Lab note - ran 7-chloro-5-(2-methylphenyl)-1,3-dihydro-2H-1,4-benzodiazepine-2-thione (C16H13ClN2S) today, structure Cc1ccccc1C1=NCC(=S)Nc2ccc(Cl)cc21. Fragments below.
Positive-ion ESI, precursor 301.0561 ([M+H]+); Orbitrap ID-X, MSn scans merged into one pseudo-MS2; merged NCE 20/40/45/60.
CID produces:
ions = [(105.0696, 36), (165.0699, 46), (176.0136, 33), (176.0621, 46), (177.0699, 28), (190.0651, 152), (203.0729, 79), (204.0808, 149), (217.0761, 65), (229.0762, 32), (230.0840, 39), (231.0918, 370), (232.0996, 1000), (233.1074, 56), (252.0449, 73), (266.0606, 23), (267.0684, 106), (268.0763, 193), (301.0563, 645)]
